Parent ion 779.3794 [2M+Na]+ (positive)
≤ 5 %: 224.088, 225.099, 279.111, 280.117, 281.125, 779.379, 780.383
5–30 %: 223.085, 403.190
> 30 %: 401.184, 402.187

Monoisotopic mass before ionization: 378.1943
Elemental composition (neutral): C23H26N2O3
Which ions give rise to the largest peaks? 401.184 C23H26N2NaO3+, 223.085 C12H12N2NaO+
Canonical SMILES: C(C)(Oc1cccc(C)c1C)C(=O)N1CCCC(c2nc3ccccc3o2)C1
Which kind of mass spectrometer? Bruker timsTOF Pro 2
CE: 20/40/60 eV combined
Collision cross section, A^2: 263.2
